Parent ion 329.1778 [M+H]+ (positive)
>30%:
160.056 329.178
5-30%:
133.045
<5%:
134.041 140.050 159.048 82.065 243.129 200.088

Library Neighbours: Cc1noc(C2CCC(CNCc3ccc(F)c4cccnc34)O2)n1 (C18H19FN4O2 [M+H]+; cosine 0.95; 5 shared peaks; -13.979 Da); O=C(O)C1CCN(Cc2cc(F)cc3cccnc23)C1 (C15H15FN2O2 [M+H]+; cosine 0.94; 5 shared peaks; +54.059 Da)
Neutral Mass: 328.1699
Formula: C18H21FN4O
Smiles: O=C1NCCN1C1CCN(Cc2ccc(F)c3cccnc23)CC1
Name: 1-{1-[(5-fluoroquinolin-8-yl)methyl]piperidin-4-yl}imidazolidin-2-one
Instrument: Bruker timsTOF Pro 2
Collision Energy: stepped 20/40/60 eV
Ccs: 173.0
